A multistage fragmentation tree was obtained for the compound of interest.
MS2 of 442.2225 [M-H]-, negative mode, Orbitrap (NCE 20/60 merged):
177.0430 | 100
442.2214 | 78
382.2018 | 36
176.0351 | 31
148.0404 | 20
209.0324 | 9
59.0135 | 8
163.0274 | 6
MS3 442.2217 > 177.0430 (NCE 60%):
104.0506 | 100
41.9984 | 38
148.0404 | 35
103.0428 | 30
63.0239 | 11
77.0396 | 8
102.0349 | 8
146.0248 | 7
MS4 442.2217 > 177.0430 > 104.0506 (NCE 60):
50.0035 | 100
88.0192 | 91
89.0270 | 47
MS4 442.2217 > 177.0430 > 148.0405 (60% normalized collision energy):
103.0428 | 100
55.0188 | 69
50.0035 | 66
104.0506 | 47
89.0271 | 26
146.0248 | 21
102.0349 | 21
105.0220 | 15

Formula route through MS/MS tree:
C25H32NO6- -(C16H25O3)-> C9H7NO3- -(C2HO3)-> C7H6N-
C25H32NO6- -(C16H25O3)-> C9H7NO3- -(CHO)-> C8H6NO2-
formula: C25H33NO6
class: Isoindoles and derivatives / Isoindoles
smiles: CC(=O)OC1C(O)CC2(C)C(CCC(C)C23Cc2c(O)cc4c(c2O3)CNC4=O)C1(C)C
name: Chartarlactam K
